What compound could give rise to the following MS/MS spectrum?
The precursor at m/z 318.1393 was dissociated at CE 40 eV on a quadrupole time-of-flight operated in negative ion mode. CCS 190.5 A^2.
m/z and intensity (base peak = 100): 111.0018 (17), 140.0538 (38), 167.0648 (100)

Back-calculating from [M-H]-, 318.1393 + 1.0073 yields a neutral mass of 319.1466 Da.
31 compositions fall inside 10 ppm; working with C15H21N5OS (-0.3 ppm; RDBE 8).
The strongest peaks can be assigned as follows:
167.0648 C8H11N2S-, loss of C7H9N3O
140.0538 C7H10NS-, loss of C8H10N4O
111.0018 C4H3N2S-, loss of C11H17N3O
Cleaved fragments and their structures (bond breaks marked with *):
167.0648 *Nc1nc2c(s1)CCC2(C)C
All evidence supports C15H21N5OS with the connectivity CC(C)n1ccc(NC(=O)Nc2nc3c(s2)CCC3(C)C)n1.
